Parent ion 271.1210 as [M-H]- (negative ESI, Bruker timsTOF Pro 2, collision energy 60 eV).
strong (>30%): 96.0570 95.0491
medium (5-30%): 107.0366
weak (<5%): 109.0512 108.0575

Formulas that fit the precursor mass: C12H21N2O3P (-2.6 ppm), C14H16N4O2 (+3.5 ppm), C11H22F2O3S (+9.2 ppm), C9H14F2N8 (-9.8 ppm); 20 CHNOPSFCl formulas within 10 ppm
Elemental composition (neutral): C14H16N4O2
Neutral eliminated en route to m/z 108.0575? C9H9NO2
Q: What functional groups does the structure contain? carboxylic acid; tertiary amine; benzene ring
Structure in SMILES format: Cc1n[nH]c(CN2Cc3ccccc3C(C(=O)O)C2)n1
